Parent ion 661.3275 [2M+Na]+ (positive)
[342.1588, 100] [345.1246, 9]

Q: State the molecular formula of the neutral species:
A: C17H22FN3O2
Q: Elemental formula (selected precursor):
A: C34H44F2N6NaO4+
Q: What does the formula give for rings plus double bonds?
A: 8
Q: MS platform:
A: Bruker timsTOF Pro 2
Q: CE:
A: 20/40/60 eV combined
Q: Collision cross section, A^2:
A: 246.9
